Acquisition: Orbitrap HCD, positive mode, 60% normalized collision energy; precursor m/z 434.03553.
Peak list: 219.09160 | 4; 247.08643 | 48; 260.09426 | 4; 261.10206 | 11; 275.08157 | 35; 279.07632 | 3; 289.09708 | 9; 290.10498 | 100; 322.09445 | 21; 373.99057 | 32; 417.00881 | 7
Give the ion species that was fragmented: [M+H]+
MolecularFormula: C18H16IN3O2
Structure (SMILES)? Ic1cc(C)c2ncc(C(N)=O)c(Nc3cccc(OC)c3)c2c1
